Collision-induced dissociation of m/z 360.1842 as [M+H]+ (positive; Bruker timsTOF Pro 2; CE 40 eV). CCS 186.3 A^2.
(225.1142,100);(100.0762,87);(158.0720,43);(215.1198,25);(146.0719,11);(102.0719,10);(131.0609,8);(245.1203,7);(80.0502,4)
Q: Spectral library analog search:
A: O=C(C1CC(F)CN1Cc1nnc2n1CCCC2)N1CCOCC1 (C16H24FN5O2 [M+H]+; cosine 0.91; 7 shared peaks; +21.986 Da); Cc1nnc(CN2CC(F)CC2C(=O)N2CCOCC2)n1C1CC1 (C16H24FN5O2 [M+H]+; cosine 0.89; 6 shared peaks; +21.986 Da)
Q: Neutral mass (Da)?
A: 359.1758
Q: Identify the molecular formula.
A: C18H22FN5O2
Q: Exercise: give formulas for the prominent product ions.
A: 245.1203 C13H14FN4+; 215.1198 C10H16FN2O2+; 102.0719 C5H9FN+; 100.0762 C5H10NO+
Q: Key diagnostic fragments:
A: 100.0762 = methylene-morpholinium
Q: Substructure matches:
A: amide; tertiary amine; benzene ring; morpholine; pyrrolidine
Q: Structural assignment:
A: c1cccc(-n2cnnc2CN2CC(F)CC2C(=O)N2CCOCC2)c1
